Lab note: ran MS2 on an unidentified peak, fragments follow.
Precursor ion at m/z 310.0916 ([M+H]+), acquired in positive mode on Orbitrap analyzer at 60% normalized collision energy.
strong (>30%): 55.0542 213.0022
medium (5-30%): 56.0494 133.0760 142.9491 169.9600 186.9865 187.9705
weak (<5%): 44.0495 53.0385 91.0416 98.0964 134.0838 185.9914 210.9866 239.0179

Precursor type [M+H]+; M(neutral) = 310.0916 - 1.0073 = 309.0843 Da.
The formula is C14H20BrN3 (+0.9 ppm, RDBE 6).
What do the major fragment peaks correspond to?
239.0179 C10H12BrN2+, loss of C4H9N
213.0022 C8H10BrN2+, loss of C6H11N
210.9866 C8H8BrN2+, loss of C6H13N
186.9865 C6H8BrN2+, loss of C8H13N
169.9600 C6H5BrN+, loss of C8H16N2
134.0838 C8H10N2+, loss of C6H11BrN
133.0760 C8H9N2+, loss of C6H12BrN
56.0494 C3H6N+, loss of C11H15BrN2
55.0542 C4H7+, loss of C10H14BrN3
Observed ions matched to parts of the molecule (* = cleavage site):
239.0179 *CCN(CC*)c1ccc(Br)c(C)n1
186.9865 *N(*)c1ccc(Br)c(C)n1
169.9600 *c1ccc(Br)c(C)n1
55.0542 *CC1CC1
ID: Cc1nc(N2CCN(CC3CC3)CC2)ccc1Br  FORMULA: C14H20BrN3
